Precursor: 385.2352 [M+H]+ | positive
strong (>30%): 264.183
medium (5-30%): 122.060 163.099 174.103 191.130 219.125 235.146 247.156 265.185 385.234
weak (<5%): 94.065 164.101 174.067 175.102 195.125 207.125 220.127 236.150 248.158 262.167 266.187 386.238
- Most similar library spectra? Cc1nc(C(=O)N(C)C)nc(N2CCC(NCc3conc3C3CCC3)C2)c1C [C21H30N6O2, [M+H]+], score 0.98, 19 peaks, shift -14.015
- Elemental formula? C20H28N6O2
- Annotate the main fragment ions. 264.183 C13H22N5O+; 247.156 C13H19N4O+; 163.099 C8H11N4+
- Putative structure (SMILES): Cc1nc(C(=O)N(C)C)nc(N2CCC(NCc3conc3C3CC3)C2)c1C
- Instrument: Bruker timsTOF Pro 2
- Collision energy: 40 eV
- CCS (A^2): 185.0
